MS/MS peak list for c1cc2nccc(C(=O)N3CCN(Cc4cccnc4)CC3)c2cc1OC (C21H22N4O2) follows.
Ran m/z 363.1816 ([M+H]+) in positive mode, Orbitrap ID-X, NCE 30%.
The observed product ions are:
M/Z	height
94.0649	1.00
186.0548	0.98
270.1236	0.53
363.1809	0.36
158.0599	0.07
160.0756	0.05
92.0493	0.03
